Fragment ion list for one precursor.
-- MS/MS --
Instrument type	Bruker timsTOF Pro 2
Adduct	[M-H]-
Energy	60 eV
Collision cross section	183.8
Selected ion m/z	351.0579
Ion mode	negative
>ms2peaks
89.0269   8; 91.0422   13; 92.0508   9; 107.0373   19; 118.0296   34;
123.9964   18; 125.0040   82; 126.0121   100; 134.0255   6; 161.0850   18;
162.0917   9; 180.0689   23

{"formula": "C16H17ClN2O3S", "smiles": "c1cc(Cl)ccc1NS(=O)(=O)c1ccc(NC(=O)CCC)cc1"}
